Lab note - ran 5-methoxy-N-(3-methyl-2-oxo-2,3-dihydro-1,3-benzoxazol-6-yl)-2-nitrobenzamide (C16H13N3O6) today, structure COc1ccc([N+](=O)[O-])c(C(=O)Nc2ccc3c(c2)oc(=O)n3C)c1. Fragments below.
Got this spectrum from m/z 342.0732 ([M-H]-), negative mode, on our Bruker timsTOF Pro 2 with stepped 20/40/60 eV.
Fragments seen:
342.0737, 100 / 189.0310, 76 / 161.0361, 53 / 152.0355, 51 / 122.0376, 44 / 137.0123, 37 / 79.0190, 16 / 107.0141, 15 / 159.0201, 4
